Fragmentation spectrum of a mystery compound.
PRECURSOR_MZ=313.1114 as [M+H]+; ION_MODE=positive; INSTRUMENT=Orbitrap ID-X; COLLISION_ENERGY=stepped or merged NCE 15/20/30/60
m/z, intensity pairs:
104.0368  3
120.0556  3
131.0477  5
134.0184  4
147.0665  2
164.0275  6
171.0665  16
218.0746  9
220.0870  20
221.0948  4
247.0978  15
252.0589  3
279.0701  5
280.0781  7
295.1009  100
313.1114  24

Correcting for [M+H]+, the parent compound comes out at 313.1114 - 1.0073 = 312.1041 Da.
Of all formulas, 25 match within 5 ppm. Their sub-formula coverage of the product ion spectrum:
C8H17F5N4OS -0.6 ppm, 91%
C8H20N6O3S2 +0.9 ppm, 75%
C16H16N4OS -1.1 ppm, 100%
C13H14F2N4O3 +2.3 ppm, 73%
C16H16N4OS (-1.1 ppm, RDBE 11) gives the best fit to the product ions.
Annotated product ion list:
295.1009 C16H15N4S+, loss of water (H2O)
280.0781 C15H12N4S+, loss of CH5O
279.0701 C15H11N4S+, loss of CH6O
247.0978 C15H11N4+, loss of CH6OS
171.0665 C9H7N4+, loss of C7H10OS
134.0184 C8H6S+, loss of C8H11N4O
131.0477 C7H5N3+, loss of C9H12NOS
It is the C16H16N4OS compound drawn as CSc1ccc(C(O)CNc2ncnc3ncccc23)cc1.
